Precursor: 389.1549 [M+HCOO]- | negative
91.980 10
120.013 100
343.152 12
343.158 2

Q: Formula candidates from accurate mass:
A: C16H25FN2O3S (-0.9 ppm), C10H21N10O2P (-5.7 ppm), C12H27ClFN4O2P (+6.6 ppm), C16H20N6O3 (-8.7 ppm), C18H23F3O3 (-9.4 ppm); 63 CHNOPSFCl formulas within 10 ppm
Q: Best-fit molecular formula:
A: C16H25FN2O3S
Q: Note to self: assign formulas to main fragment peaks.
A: 343.152 C16H24FN2O3S-, 120.013 C3H6NO2S-, 91.980 CH2NO2S-
Q: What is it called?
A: N-[2-(1,1-dioxo-1lambda6,2-thiazolidin-2-yl)ethyl]-3-fluoroadamantane-1-carboxamide
Q: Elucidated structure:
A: O=C(NCCN1CCCS1(=O)=O)C12CC3CC(CC(F)(C3)C1)C2
Q: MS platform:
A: Bruker timsTOF Pro 2
Q: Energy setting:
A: 40 eV
Q: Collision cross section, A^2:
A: 187.1
